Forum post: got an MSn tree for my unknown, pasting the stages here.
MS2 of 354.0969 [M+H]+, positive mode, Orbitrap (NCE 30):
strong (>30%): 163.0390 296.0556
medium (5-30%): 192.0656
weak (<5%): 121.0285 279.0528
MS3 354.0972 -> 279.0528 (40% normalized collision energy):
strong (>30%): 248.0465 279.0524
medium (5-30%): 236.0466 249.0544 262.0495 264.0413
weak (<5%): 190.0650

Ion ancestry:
C19H16NO6+ -(C3H7O2)-> C16H9NO4+
Molecular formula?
C19H15NO6
Superclass/class:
Hydroxycoumarins
Which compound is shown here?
Acenocoumarol
Which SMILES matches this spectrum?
CC(=O)CC(c1ccc([N+](=O)[O-])cc1)c1c(O)c2ccccc2oc1=O
